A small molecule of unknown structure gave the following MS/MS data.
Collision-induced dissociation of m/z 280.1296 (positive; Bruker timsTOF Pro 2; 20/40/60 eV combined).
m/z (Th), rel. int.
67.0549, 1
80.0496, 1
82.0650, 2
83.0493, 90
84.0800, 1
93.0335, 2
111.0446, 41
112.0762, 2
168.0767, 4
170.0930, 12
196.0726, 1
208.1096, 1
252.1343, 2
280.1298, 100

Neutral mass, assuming [M+H]+: 280.1296 - 1.0073 = 279.1223 Da.
Neutral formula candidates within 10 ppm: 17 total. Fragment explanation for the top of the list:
C13H17N3O4 +1.5 ppm, 100%
C11H19F2N3OS +2.3 ppm, 100%
C11H14FN7O -7.4 ppm, 100%
Result: C13H17N3O4 (+1.5 ppm, RDBE 7). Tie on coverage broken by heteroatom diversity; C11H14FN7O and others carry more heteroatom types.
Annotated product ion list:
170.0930 C7H12N3O2+, loss of C6H6O2
168.0767 C7H10N3O2+, loss of C6H8O2
111.0446 C6H7O2+, loss of C7H11N3O2
83.0493 C5H7O+, loss of C8H11N3O3
Suggested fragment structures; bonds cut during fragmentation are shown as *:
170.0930 *N1CCC(c2n[nH]c(=O)o2)CC1
168.0767 *N1CCC(c2n[nH]c(=O)o2)CC1
111.0446 *C(=O)C12CC(CO1)C2
83.0493 *C12CC(CO1)C2
The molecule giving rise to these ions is O=C(N1CCC(c2n[nH]c(=O)o2)CC1)C12CC(CO1)C2 (C13H17N3O4).
Positional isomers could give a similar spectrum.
